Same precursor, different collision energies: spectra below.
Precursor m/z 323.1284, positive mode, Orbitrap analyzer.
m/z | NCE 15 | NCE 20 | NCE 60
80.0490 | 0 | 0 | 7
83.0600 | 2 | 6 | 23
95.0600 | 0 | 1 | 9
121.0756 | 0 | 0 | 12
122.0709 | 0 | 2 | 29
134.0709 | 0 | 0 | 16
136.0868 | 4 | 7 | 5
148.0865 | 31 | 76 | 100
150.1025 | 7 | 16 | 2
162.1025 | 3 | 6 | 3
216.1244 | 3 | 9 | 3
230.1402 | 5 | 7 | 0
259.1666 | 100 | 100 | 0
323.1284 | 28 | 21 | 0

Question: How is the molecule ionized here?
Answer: [M+H]+
Question: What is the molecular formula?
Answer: C13H18N6O2S
Question: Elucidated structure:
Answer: Cc1ccc(N2CC(N(C)S(=O)(=O)c3nccn3C)C2)nn1
Question: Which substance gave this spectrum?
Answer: N,1-dimethyl-N-[1-(6-methylpyridazin-3-yl)azetidin-3-yl]-1H-imidazole-2-sulfonamide
